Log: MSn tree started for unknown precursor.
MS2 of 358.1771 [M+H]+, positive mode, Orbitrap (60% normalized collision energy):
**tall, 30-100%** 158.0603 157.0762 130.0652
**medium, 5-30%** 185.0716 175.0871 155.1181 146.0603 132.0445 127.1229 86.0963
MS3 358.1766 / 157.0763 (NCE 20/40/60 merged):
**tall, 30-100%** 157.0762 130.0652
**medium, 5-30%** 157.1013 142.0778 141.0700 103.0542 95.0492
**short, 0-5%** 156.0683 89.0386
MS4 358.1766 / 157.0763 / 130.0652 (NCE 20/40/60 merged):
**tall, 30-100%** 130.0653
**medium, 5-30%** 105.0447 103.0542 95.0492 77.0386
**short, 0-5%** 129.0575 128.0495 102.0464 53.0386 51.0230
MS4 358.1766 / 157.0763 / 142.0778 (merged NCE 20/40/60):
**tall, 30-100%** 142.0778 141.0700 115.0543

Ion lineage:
C19H24N3O4+, minus C9H15NO4 gives C10H9N2+, minus CHN gives C9H8N+
Write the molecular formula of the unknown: C19H23N3O4. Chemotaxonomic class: Indoles and derivatives / Pyrroloindoles. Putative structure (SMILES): CC(=O)N1c2ccccc2C2(O)CC3C(=O)NC(CC(C)C)C(=O)N3C12. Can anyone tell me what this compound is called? Protubonine A.
